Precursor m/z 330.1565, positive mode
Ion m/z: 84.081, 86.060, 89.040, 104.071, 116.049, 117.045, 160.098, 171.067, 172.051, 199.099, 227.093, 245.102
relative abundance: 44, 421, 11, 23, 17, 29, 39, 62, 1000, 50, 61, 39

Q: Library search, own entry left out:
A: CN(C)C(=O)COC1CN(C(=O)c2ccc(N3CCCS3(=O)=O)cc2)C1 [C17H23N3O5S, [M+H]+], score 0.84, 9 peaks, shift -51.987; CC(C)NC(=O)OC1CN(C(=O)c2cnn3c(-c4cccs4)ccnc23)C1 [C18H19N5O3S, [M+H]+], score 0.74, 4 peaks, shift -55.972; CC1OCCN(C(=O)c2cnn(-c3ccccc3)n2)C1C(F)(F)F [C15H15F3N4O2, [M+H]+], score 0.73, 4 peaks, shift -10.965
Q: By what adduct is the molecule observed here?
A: [M+H]+
Q: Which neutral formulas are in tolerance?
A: C16H19N5O3 (+1.3 ppm), C11H22F3N5OS (-1.5 ppm), C11H20ClN9O (+3.9 ppm), C14H16FN9 (-6.2 ppm), C11H25FN3O5P (-7.2 ppm); 40 CHNOPSFCl formulas within 10 ppm
Q: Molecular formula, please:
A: C16H19N5O3
Q: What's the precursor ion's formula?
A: C16H20N5O3+
Q: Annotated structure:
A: CN(C)C(=O)COC1CN(C(=O)c2cnn(-c3ccccc3)n2)C1
Q: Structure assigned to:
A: N,N-dimethyl-2-{[1-(2-phenyl-2H-1,2,3-triazole-4-carbonyl)azetidin-3-yl]oxy}acetamide
Q: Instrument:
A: Bruker timsTOF Pro 2
Q: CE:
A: 40 eV
Q: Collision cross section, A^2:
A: 179.8
